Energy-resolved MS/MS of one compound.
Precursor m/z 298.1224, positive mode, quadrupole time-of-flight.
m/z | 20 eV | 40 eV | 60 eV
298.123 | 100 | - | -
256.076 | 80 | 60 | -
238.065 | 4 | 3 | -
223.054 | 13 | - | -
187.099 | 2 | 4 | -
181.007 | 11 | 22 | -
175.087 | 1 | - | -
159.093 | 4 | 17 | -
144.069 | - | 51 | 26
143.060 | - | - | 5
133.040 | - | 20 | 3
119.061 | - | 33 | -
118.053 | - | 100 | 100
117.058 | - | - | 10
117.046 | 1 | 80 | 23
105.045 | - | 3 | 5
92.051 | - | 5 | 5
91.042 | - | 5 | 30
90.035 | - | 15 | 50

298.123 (C13H20N3O3S+) is most intense at low collision energy but is overtaken by 118.053 (C7H6N2+) at high collision energy.
adduct	[M+H]+
fragments	256.076 C10H14N3O3S+; 223.054 C10H11N2O2S+; 181.007 C7H5N2O2S+; 159.093 C10H11N2+; 144.069 C9H8N2+; 119.061 C7H7N2+; 118.053 C7H6N2+; 117.046 C7H5N2+
formula	C13H19N3O3S
name	N-[(2R)-2-hydroxypropyl]-1-(propan-2-yl)-1H-indazole-5-sulfonamide
smiles	CC(O)CNS(=O)(=O)c1ccc2c(cnn2C(C)C)c1
